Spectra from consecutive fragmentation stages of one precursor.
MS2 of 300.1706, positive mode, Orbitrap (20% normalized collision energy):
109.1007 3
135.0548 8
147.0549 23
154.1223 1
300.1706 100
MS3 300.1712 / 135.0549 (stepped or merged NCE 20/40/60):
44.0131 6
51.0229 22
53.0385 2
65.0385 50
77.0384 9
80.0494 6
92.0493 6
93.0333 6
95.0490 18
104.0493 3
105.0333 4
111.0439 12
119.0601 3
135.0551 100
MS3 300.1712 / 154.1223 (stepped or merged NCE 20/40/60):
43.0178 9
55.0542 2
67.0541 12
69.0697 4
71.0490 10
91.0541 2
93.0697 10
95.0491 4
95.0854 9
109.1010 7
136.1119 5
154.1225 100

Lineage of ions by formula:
C17H22N3O2+, minus C10H15NO gives C7H7N2O+
C17H22N3O2+, minus C8H6N2O gives C9H16NO+
1. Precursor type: [M+H]+
2. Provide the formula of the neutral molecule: C17H21N3O2
3. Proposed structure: CC1(C(=O)NCc2ccc3oc(N)nc3c2)CC2CCC1C2
